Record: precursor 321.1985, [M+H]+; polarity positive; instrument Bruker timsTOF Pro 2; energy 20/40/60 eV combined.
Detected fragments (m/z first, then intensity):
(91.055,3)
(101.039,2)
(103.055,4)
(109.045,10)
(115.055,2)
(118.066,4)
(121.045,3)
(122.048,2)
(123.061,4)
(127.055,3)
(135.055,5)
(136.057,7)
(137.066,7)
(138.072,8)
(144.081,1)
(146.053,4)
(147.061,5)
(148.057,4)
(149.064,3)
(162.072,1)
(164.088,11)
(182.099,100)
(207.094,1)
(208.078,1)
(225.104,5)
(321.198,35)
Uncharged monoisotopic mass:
320.1900
Formula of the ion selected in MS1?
C18H26FN2O2+
Peak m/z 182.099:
C10H13FNO+
What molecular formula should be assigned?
C18H25FN2O2
Detected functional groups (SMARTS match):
urea; benzene ring; morpholine; aryl fluoride
Connectivity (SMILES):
CCC1(CNC(=O)N2CCOC(c3cccc(F)c3)C2)CCC1
